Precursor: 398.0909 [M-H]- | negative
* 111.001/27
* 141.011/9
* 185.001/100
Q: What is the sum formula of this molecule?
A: C20H18ClN3O4
Q: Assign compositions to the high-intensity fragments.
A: 141.011 C7H6ClO-, 111.001 C6H4Cl-
Q: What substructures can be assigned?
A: amide; methoxy; benzene ring; morpholine; aryl chloride
Q: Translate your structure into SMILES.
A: COc1ccc(C(=O)N2CCOCC2c2nc(-c3ccccc3)no2)cc1Cl
Q: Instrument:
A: Bruker timsTOF Pro 2
Q: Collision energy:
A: 20/40/60 eV combined
Q: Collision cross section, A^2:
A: 193.5
